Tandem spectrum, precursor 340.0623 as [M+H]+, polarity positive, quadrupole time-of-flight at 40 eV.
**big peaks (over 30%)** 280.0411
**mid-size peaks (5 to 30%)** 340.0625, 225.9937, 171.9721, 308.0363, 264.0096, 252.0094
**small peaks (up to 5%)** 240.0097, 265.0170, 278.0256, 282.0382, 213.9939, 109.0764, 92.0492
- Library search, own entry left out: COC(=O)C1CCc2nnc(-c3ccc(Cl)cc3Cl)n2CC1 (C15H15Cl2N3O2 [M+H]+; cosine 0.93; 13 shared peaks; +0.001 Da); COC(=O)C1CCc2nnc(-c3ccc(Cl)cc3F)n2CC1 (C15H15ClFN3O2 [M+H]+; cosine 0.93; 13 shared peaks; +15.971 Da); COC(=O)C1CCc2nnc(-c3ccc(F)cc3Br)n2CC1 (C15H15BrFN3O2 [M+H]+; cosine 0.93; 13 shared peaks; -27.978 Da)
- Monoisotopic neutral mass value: 339.0541
- Elemental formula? C15H15Cl2N3O2
- Connectivity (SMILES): c1(Cl)ccc(Cl)cc1-c1nnc2n1CCC(C(=O)OC)CC2
